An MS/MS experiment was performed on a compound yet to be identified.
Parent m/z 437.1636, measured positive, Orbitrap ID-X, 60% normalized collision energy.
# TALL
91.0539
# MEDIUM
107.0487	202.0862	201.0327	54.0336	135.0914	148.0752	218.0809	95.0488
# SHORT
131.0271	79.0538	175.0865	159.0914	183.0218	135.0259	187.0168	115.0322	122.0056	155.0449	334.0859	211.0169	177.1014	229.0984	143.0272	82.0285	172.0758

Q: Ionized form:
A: [M+H]+
Q: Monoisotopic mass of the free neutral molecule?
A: 436.1569
Q: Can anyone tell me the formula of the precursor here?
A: C23H25N4O3S+
Q: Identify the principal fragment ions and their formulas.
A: 183.0218 C7H7N2O2S+; 148.0752 C9H10NO+; 91.0539 C7H7+; 79.0538 C6H7+; 54.0336 C3H4N+
Q: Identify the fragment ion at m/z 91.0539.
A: C7H7+
Q: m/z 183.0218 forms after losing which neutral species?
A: C16H18N2O
Q: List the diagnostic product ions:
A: 91.0539 = benzyl/tropylium
Q: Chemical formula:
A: C23H24N4O3S
Q: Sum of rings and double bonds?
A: 14
Q: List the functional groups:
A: amide, thioether, benzene ring, pyrimidine
Q: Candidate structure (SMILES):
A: Cc1ccc(NC(=O)c2cnc(SCC(=O)NCc3ccccc3)n(C)c2=O)cc1C
